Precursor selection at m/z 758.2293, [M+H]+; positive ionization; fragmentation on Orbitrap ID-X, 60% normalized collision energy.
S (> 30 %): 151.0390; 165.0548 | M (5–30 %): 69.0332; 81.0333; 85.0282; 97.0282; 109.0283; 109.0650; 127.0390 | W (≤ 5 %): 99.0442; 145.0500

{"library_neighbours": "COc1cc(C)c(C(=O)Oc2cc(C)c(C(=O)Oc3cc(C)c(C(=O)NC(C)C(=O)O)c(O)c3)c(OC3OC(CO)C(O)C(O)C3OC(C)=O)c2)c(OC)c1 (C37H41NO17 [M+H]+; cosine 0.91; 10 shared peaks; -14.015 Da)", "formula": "C36H39NO17", "fragments": "165.0548 C9H9O3+; 151.0390 C8H7O3+; 127.0390 C6H7O3+; 109.0283 C6H5O2+; 97.0282 C5H5O2+; 85.0282 C4H5O2+; 81.0333 C5H5O+; 69.0332 C4H5O+", "class": "Hydrolyzable tannins", "smiles": "COc1cc(C)c(C(=O)Oc2cc(C)c(C(=O)Oc3cc(C)c(C(=O)NC(C)C(=O)O)c(O)c3)c(OC3OC(CO)C(O)C(O)C3OC(C)=O)c2)c(O)c1", "name": "Amidepsine I"}
